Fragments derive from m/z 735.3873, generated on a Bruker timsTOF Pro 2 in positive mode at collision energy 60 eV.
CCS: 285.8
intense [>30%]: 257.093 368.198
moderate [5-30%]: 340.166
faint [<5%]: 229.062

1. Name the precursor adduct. [2M+H]+
2. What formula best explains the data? C21H25N3O3
3. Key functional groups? ester, amide, benzene ring, piperidine, pyrazole
4. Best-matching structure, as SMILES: CCOC(=O)c1cnn(-c2ccc(C(=O)N3CCCC4(CC4)C3)cc2)c1C
